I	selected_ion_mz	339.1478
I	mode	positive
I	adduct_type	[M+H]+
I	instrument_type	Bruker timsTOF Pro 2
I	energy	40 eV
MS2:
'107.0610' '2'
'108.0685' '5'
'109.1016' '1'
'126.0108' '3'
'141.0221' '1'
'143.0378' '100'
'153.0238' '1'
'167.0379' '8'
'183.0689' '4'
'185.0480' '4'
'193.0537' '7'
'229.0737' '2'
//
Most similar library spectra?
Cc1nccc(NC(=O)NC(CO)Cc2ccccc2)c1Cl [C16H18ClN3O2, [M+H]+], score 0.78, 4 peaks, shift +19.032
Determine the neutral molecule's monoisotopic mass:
338.1397
Give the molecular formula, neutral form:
C17H23ClN2O3
What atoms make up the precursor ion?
C17H24ClN2O3+
Assigned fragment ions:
193.0537 C10H10ClN2+, 185.0480 C8H10ClN2O+, 183.0689 C9H12ClN2+, 167.0379 C8H8ClN2+, 143.0378 C6H8ClN2+
Which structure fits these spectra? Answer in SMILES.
CCC(OC1CCCC1)C(=O)Nc1cc(Cl)ccc1NC(C)=O
Molecule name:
N-(5-chloro-2-acetamidophenyl)-2-(cyclopentyloxy)butanamide
